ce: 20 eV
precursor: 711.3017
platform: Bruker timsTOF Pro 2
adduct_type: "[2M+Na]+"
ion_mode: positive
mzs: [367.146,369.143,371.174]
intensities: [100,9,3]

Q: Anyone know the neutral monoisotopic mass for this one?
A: 344.1558
Q: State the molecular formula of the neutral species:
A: C19H24N2O2S
